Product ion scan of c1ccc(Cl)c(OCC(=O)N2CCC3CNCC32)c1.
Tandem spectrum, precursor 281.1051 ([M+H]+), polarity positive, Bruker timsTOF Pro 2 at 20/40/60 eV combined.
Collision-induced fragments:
│ Ion m/z │ RelativeIntensity │
│ 68.0497 │ 165 │
│ 77.0390 │ 92 │
│ 80.0498 │ 80 │
│ 82.0654 │ 122 │
│ 87.0682 │ 76 │
│ 94.0658 │ 113 │
│ 95.0731 │ 85 │
│ 96.0815 │ 212 │
│ 111.0003 │ 95 │
│ 141.0107 │ 65 │
│ 281.1056 │ 999 │
CCS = 158.5
